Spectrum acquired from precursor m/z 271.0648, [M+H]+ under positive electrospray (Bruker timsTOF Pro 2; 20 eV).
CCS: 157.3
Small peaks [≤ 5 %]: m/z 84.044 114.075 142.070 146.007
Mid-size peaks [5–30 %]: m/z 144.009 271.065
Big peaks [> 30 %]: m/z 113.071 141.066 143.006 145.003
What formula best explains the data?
C12H12ClFN2O2
Determine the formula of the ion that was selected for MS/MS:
C12H13ClFN2O2+
Write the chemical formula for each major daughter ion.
143.006 C7H5ClF+; 141.066 C6H9N2O2+; 113.071 C5H9N2O+
Translate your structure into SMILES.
CC1(C)NC(=O)N(Cc2ccc(Cl)c(F)c2)C1=O
